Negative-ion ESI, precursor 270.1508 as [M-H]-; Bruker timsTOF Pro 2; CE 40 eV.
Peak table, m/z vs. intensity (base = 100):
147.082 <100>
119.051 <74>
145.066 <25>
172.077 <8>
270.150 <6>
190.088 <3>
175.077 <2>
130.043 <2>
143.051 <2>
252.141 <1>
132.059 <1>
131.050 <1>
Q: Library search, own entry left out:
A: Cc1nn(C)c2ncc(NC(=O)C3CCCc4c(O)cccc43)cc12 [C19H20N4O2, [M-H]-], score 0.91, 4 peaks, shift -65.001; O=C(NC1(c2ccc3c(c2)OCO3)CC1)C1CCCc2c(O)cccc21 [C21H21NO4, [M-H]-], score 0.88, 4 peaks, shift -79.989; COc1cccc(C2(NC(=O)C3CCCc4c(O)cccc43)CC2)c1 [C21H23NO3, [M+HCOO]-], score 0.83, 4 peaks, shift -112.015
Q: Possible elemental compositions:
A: C10H21N7S (+0.6 ppm), C17H21NO2 (+3.1 ppm), C7H19F2N7O2 (+4.6 ppm); 13 CHNOPSFCl formulas within 10 ppm
Q: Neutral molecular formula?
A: C17H21NO2
Q: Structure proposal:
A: O=C(NCC1C2CCC21)c1cc2c(cc1O)CCCC2
